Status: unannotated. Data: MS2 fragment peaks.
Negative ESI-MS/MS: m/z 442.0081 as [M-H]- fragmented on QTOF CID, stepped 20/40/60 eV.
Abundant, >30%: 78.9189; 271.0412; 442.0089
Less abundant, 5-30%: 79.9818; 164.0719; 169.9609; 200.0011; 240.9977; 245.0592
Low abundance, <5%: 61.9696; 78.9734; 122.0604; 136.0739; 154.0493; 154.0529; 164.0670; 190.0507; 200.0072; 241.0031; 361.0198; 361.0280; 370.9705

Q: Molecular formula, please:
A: C16H18BrN3O5S
Q: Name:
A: N-(2-bromophenyl)-2-[1-(2,5-dimethyl-4-sulfamoylfuran-3-yl)-N-methylformamido]acetamide
Q: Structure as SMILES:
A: Cc1oc(C)c(S(N)(=O)=O)c1C(=O)N(C)CC(=O)Nc1ccccc1Br
